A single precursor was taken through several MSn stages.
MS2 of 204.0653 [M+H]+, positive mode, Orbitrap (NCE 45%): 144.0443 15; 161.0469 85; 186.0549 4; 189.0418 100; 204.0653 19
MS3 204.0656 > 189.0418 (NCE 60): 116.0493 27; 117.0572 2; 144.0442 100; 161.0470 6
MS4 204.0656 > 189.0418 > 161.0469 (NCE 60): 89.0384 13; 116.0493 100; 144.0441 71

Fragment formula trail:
C11H10NO3+ -(CH3)-> C10H7NO3+ -(CO)-> C9H7NO2+
{"formula": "C11H9NO3", "smiles": "COc1ccc(C(=O)O)c2cnccc12"}
